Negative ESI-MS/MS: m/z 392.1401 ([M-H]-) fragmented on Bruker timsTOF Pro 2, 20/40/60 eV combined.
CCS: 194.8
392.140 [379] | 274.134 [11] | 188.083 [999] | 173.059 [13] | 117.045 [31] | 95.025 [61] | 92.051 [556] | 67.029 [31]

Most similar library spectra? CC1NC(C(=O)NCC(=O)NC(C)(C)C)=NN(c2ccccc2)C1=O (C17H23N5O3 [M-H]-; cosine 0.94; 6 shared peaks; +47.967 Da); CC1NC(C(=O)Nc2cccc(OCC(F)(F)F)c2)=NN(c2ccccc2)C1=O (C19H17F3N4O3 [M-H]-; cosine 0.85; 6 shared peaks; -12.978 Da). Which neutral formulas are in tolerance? C17H23N5O4S (+0.8 ppm), C16H21FN7O2P (-1.2 ppm), C14H30ClFNO6P (-2.4 ppm); 118 CHNOPSFCl formulas within 10 ppm. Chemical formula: C17H23N5O4S. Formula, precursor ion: C17H22N5O4S-. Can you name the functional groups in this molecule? amide, lactam, sulfone, tertiary amine, benzene ring. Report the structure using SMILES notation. CC1N=C(C(=O)NCCN2CCS(=O)(=O)CC2)NN(c2ccccc2)C1=O.
